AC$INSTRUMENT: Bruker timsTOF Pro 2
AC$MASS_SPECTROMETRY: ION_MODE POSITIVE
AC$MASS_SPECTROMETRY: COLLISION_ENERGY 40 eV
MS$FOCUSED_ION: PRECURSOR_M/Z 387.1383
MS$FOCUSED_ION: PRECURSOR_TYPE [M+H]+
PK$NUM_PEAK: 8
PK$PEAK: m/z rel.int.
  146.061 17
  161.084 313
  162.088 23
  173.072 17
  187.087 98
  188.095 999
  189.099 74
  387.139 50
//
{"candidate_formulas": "C20H22N2O4S (+2.6 ppm), C16H22N2O9 (-3.9 ppm), C22H20F2O4 (-5.0 ppm), C13H22F3N4O4P (-5.3 ppm); 140 CHNOPSFCl formulas within 10 ppm", "formula": "C20H22N2O4S", "rdbe": "11", "groups": "methoxy; aniline nitrogen; sulfonamide; benzene ring; pyridine", "smiles": "CCc1cc(=O)c2cc(NS(=O)(=O)c3cc(C)c(OC)c(C)c3)ccc2[nH]1"}
